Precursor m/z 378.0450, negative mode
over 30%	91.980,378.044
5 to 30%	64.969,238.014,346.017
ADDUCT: [M-H]-
CANDIDATE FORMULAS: C15H16F3NO3S2 (-0.2 ppm), C18H7F2N5O3 (+1.5 ppm), C16H9F4N5S (+2.1 ppm), C10H14FN7O4S2 (-2.6 ppm), C9H13ClF3N5O6 (+4.3 ppm); 81 CHNOPSFCl formulas within 5 ppm
FORMULA: C15H16F3NO3S2
SMILES: COC(CNS(=O)(=O)Cc1ccc(C(F)(F)F)cc1)c1ccsc1
INSTRUMENT: Orbitrap ID-X
COLLISION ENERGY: NCE 20%
